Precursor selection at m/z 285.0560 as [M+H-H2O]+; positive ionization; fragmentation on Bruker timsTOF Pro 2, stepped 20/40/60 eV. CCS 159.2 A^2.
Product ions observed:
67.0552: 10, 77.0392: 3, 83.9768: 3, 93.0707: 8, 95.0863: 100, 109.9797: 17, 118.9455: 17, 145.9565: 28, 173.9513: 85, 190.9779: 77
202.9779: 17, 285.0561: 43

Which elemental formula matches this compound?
C13H16Cl2N2O2
Translate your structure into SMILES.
O=C(NCC1(O)CCCCC1)c1c(Cl)cncc1Cl
